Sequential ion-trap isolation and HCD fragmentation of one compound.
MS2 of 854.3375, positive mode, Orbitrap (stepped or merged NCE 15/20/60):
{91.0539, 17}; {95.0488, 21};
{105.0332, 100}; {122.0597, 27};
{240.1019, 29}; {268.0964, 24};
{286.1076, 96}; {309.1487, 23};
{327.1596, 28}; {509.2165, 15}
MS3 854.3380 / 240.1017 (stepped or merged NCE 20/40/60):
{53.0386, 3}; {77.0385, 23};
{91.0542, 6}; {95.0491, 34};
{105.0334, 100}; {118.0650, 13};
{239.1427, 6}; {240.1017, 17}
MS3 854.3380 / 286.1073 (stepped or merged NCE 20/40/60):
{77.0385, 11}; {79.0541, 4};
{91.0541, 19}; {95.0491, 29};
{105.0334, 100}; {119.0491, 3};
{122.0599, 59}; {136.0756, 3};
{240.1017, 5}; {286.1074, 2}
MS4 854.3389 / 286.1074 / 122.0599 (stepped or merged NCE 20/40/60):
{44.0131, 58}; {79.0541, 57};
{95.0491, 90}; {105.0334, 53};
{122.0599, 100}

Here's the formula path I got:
C47H52NO14+, minus C32H38O12 gives C15H14NO2+
C47H52NO14+, minus C31H36O10 gives C16H16NO4+, minus C9H8O3 gives C7H8NO+
1. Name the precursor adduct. [M+H]+
2. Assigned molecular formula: C47H51NO14
3. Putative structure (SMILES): CC(=O)OC1C(=O)C2(C)C(O)CC3OCC3(OC(C)=O)C2C(OC(=O)c2ccccc2)C2(O)CC(OC(=O)C(O)C(NC(=O)c3ccccc3)c3ccccc3)C(C)=C1C2(C)C
4. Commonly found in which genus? Taxus
